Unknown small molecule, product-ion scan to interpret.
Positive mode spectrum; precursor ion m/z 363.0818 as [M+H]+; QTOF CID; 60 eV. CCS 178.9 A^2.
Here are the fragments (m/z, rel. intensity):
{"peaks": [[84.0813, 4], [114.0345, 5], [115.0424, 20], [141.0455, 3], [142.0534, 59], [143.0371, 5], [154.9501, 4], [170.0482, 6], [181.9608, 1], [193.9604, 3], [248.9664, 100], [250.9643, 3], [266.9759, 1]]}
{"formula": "C16H19BrN4O", "smiles": "CNC1CCCN(C(=O)c2ccn(-c3cccc(Br)c3)n2)C1"}
